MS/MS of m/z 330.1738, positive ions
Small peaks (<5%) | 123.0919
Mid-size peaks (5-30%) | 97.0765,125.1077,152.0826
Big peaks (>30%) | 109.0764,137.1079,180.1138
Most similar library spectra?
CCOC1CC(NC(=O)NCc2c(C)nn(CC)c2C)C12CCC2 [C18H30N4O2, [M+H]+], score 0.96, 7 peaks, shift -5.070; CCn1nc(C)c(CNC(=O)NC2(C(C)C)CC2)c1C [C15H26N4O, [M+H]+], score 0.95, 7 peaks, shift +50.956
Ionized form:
[M+H]+
Neutral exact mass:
329.1652
Deduce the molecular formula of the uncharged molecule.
C17H20FN5O
Which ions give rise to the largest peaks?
180.1138 C9H14N3O+; 137.1079 C8H13N2+; 109.0764 C6H9N2+
What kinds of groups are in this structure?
nitrile, urea, benzene ring, pyrazole, aryl fluoride
Any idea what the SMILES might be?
CCn1nc(C)c(CNC(=O)NCc2ccc(C#N)cc2F)c1C
Instrument:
Bruker timsTOF Pro 2
Collision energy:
40 eV
CCS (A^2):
173.0
